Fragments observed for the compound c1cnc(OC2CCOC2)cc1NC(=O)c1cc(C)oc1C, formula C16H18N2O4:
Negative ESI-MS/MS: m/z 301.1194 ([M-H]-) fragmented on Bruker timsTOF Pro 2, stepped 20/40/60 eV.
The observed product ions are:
mz,intensity,formula
108.045,42,C6H6NO-
109.041,351,C5H5N2O-
149.072,112,C8H9N2O-
159.056,26,C9H7N2O-
179.083,210,C9H11N2O2-
189.067,26,C10H9N2O2-
231.078,239,C12H11N2O3-
271.109,24,C15H15N2O3-
301.120,999,C16H17N2O4-
CCS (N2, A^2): 181.6
